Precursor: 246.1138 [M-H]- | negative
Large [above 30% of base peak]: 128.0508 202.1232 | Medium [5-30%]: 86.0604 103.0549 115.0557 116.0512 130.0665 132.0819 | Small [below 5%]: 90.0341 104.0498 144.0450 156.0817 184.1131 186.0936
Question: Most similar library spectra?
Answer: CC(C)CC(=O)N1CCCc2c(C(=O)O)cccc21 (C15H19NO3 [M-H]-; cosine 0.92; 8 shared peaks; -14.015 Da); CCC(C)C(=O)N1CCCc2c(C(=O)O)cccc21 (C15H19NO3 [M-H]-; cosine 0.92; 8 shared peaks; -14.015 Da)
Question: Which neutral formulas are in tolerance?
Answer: C14H17NO3 (+0.9 ppm), C11H18FNO4 (-3.7 ppm), C9H18ClN5O (+4.4 ppm); 9 CHNOPSFCl formulas within 10 ppm
Question: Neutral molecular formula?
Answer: C14H17NO3
Question: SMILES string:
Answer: CC(C)C(=O)N1CCCc2c(C(=O)O)cccc21
Question: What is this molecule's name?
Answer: 1-(2-methylpropanoyl)-1,2,3,4-tetrahydroquinoline-5-carboxylic acid
Question: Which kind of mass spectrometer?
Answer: Bruker timsTOF Pro 2
Question: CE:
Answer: 40 eV
Question: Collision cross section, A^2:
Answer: 163.3
